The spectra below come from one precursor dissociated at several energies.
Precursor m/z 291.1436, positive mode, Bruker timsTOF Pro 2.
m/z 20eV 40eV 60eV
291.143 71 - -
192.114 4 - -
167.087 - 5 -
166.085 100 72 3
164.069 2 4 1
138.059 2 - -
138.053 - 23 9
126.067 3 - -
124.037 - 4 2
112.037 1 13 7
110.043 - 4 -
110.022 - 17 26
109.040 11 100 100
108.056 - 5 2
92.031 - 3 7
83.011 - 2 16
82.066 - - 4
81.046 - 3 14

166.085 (C7H11F3N+) rules the low-energy spectrum, and 109.040 (C5H5N2O+) rules the high-energy one.
1. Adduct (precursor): [M+H]+
2. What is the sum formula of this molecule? C12H17F3N4O
3. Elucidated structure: Cn1cnc(C(=O)NC2CCN(CC(F)(F)F)CC2)c1
4. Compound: 1-methyl-N-[1-(2,2,2-trifluoroethyl)piperidin-4-yl]-1H-imidazole-4-carboxamide
